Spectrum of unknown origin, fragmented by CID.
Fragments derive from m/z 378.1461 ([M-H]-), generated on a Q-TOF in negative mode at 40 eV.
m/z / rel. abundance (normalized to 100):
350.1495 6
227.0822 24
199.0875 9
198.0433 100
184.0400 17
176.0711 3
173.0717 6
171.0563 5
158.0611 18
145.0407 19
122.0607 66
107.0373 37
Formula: C21H21N3O4
Groups: amide, lactam, methoxy, benzene ring
Smiles: CCN1C(=O)c2ccccc2N2C(=O)CCC12C(=O)Nc1cccc(OC)c1
